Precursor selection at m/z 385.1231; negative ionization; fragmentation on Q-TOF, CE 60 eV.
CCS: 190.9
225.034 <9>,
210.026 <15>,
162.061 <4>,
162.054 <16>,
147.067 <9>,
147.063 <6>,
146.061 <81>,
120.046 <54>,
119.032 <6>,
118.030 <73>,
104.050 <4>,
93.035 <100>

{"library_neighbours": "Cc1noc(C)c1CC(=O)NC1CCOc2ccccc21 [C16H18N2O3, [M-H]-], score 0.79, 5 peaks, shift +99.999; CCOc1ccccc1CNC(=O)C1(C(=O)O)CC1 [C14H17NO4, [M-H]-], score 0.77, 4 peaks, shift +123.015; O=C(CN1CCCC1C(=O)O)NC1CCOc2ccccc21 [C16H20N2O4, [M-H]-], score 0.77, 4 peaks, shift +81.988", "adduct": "[M-H]-", "neutral_mass": "386.1300", "candidate_formulas": "C20H22N2O4S (+0.9 ppm), C13H24F5O5P (+5.8 ppm), C24H14N6 (+6.2 ppm), C14H22ClF3N4O3 (-7.4 ppm), C17H26N2O4S2 (-7.8 ppm); 138 CHNOPSFCl formulas within 10 ppm", "formula": "C20H22N2O4S", "fragments": "225.034 C9H9N2O3S-, 146.061 C9H8NO-, 120.046 C7H6NO-, 118.030 C7H4NO-, 104.050 C7H6N-, 93.035 C6H5O-", "rdbe": "11", "groups": "lactam, sulfonamide, benzene ring", "smiles": "O=C1NCCc2ccc(S(=O)(=O)NCc3ccccc3OCC3CC3)cc21", "name": "N-{[2-(cyclopropylmethoxy)phenyl]methyl}-1-oxo-1,2,3,4-tetrahydroisoquinoline-7-sulfonamide"}
